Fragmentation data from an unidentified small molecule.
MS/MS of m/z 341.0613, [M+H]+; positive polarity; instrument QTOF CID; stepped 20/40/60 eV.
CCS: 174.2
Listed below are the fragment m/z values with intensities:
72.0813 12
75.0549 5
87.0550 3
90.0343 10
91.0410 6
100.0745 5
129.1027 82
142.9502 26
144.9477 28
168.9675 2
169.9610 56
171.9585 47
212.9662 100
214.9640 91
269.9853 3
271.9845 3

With [M+H]+ as the ion type, we get M = 341.0613 - 1.0073 = 340.0540.
The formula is C13H17BrN4O2 (+1.6 ppm, RDBE 7).
The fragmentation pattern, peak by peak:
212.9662 C7H6BrN2O+, loss of C6H12N2O
169.9610 C6H5BrN+, loss of C7H13N3O2
129.1027 C6H13N2O+, loss of C7H5BrN2O
90.0343 C6H4N+, loss of C7H14BrN3O2
72.0813 C4H10N+, loss of C9H8BrN3O2
The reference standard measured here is 2-{[(5-bromo-6-methylpyridin-2-yl)carbamoyl]amino}-N-(cyclopropylmethyl)acetamide, C13H17BrN4O2, Cc1nc(NC(=O)NCC(=O)NCC2CC2)ccc1Br.
